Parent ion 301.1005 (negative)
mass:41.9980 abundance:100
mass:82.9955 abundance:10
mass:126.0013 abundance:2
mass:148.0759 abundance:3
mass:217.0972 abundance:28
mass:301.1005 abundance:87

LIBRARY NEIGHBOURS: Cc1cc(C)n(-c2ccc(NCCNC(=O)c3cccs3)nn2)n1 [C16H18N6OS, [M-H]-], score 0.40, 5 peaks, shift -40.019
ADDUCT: [M-H]-
CANDIDATE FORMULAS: C11H18F4N2OS (+0.6 ppm), C11H19ClN6S (-0.9 ppm), C16H18N2O2S (-3.7 ppm), C13H20Cl2N4 (+4.2 ppm); 24 CHNOPSFCl formulas within 5 ppm
FORMULA: C16H18N2O2S
FRAGMENTS: 217.0972 C12H13N2O2-; 82.9955 C4H3S-; 41.9980 CNO-
GROUPS: amide, benzene ring, thiophene
SMILES: Cc1ccc(C(=O)NCCNC(=O)c2cccs2)cc1C
NAME: N-(2-{[(3,4-dimethylphenyl)carbonyl]amino}ethyl)thiophene-2-carboxamide
INSTRUMENT: Orbitrap ID-X
COLLISION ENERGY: NCE 20%
